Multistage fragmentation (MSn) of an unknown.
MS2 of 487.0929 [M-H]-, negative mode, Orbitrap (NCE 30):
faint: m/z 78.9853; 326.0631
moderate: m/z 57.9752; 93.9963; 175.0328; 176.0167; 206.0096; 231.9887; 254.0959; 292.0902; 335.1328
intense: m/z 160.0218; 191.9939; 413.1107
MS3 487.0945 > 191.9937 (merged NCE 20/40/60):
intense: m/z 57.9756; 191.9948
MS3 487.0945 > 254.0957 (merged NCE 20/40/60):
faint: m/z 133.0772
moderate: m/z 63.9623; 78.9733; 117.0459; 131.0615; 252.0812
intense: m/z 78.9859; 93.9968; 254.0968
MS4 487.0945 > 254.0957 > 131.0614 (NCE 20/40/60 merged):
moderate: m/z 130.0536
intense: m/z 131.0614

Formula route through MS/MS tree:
C22H23N4O3S3- -(C11H7NOS2)-> C11H16N3O2S- -(C3H9NO2S)-> C8H7N2-
Formula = C22H24N4O3S3
Name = N-{2-[4-(methylsulfonyl)-1-piperazinyl]phenyl}-2-[(4-phenyl-1,3-thiazol-2-yl)sulfanyl]acetamide
Smiles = n1c(-c2ccccc2)csc1SCC(=O)Nc1ccccc1N1CCN(S(C)(=O)=O)CC1
